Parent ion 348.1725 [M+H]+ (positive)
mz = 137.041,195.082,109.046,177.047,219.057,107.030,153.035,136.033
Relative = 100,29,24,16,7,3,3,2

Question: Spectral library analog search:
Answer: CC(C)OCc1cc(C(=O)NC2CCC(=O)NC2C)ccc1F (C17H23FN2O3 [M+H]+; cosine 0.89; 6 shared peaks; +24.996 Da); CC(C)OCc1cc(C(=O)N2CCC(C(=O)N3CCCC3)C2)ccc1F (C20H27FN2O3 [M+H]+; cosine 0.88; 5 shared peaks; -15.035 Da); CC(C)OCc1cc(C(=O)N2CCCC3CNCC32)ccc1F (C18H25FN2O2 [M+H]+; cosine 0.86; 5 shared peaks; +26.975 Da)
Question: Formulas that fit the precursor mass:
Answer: C19H26NO3P (+0.6 ppm), C18H22FN3O3 (+2.0 ppm), C18H22F5N (-5.8 ppm), C16H22ClN7 (+7.8 ppm), C16H30NO3PS (-9.2 ppm); 52 CHNOPSFCl formulas within 10 ppm
Question: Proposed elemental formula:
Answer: C18H22FN3O3
Question: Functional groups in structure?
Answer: amide, benzene ring, pyrrolidine, aryl fluoride
Question: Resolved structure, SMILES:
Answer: Cc1nc(C2CCCN2C(=O)c2ccc(F)c(COC(C)C)c2)no1
Question: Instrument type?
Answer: Bruker timsTOF Pro 2
Question: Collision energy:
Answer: 40 eV
Question: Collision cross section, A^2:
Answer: 183.6
